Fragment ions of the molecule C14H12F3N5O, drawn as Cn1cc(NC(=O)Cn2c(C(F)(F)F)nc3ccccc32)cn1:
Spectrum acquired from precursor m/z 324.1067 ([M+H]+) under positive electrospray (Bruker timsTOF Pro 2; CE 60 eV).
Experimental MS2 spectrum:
110.072(1.000)(C5H8N3+) 167.042(0.727) 187.049(0.324)(C8H6F3N2+) 95.061(0.263) 96.069(0.207) 83.061(0.190)(C4H7N2+)
81.045(0.186)(C4H5N2+) 96.056(0.177)(C4H6N3+) 147.036(0.176) 93.045(0.104) 102.034(0.068)(C7H4N+) 140.032(0.066)
131.061(0.064) 95.029(0.052) 179.044(0.049) 68.051(0.044) 82.053(0.036)(C4H6N2+) 123.044(0.033)
129.045(0.030)(C8H5N2+) 159.036(0.030)
